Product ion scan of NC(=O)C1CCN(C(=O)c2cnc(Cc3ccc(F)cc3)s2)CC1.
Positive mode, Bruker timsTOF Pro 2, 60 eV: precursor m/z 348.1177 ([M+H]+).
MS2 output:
* pk 80.0498 4 (C5H6N+)
* pk 82.0659 25 (C5H8N+)
* pk 83.0301 3
* pk 84.0812 7 (C5H10N+)
* pk 94.0657 4 (C6H8N+)
* pk 98.0067 36
* pk 109.0455 100 (C7H6F+)
* pk 110.0603 3 (C6H8NO+)
* pk 112.0765 9 (C6H10NO+)
* pk 134.0607 3
* pk 179.0645 3
* pk 192.0288 11 (C10H7FNS+)
CCS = 183.7
